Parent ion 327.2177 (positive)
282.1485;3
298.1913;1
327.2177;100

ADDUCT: [M+H]+
NEUTRAL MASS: 326.2107
FORMULA: C19H26N4O
GROUPS: amide; secondary amine; benzene ring; pyrrolidine; imidazole
SMILES: CCc1cccc(CC(=O)NCC2CNCC2c2cncn2C)c1
INSTRUMENT: Orbitrap ID-X
COLLISION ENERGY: NCE 15%
